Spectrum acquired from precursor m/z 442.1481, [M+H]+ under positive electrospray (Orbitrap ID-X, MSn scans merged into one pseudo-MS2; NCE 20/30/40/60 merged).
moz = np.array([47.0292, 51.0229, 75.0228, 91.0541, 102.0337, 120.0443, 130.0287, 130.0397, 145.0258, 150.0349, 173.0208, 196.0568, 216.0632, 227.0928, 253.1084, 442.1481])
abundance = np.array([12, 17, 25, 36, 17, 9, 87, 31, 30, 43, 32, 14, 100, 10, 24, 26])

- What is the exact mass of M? 441.1413
- Possible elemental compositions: C22H18F3N5O2 (-1.0 ppm), C10H26Cl2FN9O5 (-2.2 ppm), C26H26Cl2FN (-4.1 ppm); 112 CHNOPSFCl formulas within 5 ppm
- Empirical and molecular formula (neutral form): C22H18F3N5O2
- Assign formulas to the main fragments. 216.0632 C10H9F3NO+; 173.0208 C8H4F3O+; 150.0349 C8H5FNO+; 130.0287 C8H4NO+; 91.0541 C7H7+
- Which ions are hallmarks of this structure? 91.0541 = benzyl/tropylium
- Annotation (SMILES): O=C(NCCn1ncc2c(=O)n(Cc3ccccc3)cnc21)c1ccccc1C(F)(F)F
